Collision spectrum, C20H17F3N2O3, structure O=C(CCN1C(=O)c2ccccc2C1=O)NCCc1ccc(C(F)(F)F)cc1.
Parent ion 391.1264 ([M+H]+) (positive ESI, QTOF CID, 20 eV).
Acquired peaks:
# >30%
202.051 [C11H8NO3+], 391.127 [C20H18F3N2O3+]
# 5-30%
160.040 [C9H6NO2+], 190.084 [C9H11F3N+]
# <5%
153.051 [C9H7F2+], 173.057 [C9H8F3+]
